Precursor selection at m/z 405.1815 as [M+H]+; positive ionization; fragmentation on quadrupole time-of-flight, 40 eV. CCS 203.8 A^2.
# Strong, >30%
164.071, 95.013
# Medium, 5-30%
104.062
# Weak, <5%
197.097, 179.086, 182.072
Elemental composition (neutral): C24H24N2O4. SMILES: O=C(NCc1ccc(COc2ccccc2)cc1)C1CCCN1C(=O)c1ccco1.
